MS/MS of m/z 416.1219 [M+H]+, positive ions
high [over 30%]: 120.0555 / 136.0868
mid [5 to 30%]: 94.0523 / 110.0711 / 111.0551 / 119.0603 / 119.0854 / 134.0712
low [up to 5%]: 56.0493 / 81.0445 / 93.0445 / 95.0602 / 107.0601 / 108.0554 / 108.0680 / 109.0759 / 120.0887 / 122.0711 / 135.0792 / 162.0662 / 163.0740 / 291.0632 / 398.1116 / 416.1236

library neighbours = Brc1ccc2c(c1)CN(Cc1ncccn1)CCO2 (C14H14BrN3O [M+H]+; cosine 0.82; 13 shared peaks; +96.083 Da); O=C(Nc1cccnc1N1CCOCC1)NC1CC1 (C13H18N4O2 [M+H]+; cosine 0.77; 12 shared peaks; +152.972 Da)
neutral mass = 415.1144
formula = C21H16F3N3O3
precursor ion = C21H17F3N3O3+
class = Organoheterocyclic compounds > Benzoxazepines
groups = lactam, benzene ring, pyrimidine, trifluoromethyl
smiles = O=C1c2cc(-c3ccc(OC(F)(F)F)cc3)ccc2OCCN1Cc1ncccn1
name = Eleclazine
instrument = Orbitrap ID-X
collision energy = 45% (normalized)
